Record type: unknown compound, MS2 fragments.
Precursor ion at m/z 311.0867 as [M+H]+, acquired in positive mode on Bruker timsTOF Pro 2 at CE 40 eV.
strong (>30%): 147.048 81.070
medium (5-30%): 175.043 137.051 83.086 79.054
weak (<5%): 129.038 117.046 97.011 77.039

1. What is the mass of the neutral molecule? 310.0787
2. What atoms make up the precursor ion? C14H16FN2O3S+
3. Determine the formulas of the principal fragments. 147.048 C6H11O2S+; 137.051 C7H6FN2+; 83.086 C6H11+; 81.070 C6H9+; 79.054 C6H7+; 77.039 C6H5+
4. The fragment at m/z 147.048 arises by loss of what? C8H5FN2O
5. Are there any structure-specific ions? 77.039 = phenyl
6. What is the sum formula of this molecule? C14H15FN2O3S
7. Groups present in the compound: benzene ring, aryl fluoride
8. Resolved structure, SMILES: O=S1(=O)CCCC(Cc2nc(-c3ccccc3F)no2)C1
9. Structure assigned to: 3-{[3-(2-fluorophenyl)-1,2,4-oxadiazol-5-yl]methyl}-1lambda6-thiane-1,1-dione
